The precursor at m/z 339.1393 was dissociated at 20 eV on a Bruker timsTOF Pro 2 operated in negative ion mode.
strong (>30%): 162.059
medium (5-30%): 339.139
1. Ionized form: [M-H]-
2. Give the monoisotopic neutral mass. 340.1457
3. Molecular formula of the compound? C16H24N2O4S
4. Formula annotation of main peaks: 162.059 C6H12NO2S-
5. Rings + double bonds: 6
6. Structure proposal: Cc1cccc(OCCNC(=O)N2CCC(C)S(=O)(=O)CC2)c1
